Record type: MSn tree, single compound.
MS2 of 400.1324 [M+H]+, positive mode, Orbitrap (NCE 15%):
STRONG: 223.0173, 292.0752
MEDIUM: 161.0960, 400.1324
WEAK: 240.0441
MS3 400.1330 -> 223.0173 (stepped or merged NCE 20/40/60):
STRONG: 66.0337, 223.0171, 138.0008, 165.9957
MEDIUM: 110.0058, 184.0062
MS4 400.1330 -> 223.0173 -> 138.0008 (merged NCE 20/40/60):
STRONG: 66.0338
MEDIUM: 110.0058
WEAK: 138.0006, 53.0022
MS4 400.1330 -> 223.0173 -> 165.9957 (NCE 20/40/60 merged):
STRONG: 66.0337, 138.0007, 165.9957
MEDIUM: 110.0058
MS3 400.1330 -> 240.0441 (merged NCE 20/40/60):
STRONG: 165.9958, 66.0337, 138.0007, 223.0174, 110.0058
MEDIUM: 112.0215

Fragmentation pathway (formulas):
C20H22N3O4S+ -(C11H15NO)-> C9H7N2O3S+ -(C2H3NO)-> C7H4NO2S+
C20H22N3O4S+ -(C11H12O)-> C9H10N3O3S+
Question: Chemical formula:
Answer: C20H21N3O4S
Question: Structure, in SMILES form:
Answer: COc1ccc(C2CCCN2C(=O)c2cc3c(=O)n(C)c(=O)n(C)c3s2)cc1
